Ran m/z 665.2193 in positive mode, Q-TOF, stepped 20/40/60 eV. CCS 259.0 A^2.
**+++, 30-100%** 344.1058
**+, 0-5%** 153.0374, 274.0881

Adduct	[2M+Na]+
Formula	C15H19N3O3S
Smiles	CCc1sc(C(=O)NC2(c3ncon3)CCOCC2)cc1C
Name	5-ethyl-4-methyl-N-[4-(1,2,4-oxadiazol-3-yl)oxan-4-yl]thiophene-2-carboxamide
